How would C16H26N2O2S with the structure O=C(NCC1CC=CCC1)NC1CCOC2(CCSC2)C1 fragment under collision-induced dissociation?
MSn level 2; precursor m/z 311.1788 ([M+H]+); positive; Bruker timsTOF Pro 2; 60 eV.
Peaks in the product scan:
{"Mz": [77.039,79.055,91.055,93.071,95.086,97.012,103.055,105.071], "h": [100,78,46,55,62,91,35,98], "ion": ["C6H5+","C6H7+","C7H7+","C7H9+","C7H11+","C5H5S+","","C8H9+"]}
Collision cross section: 176.6
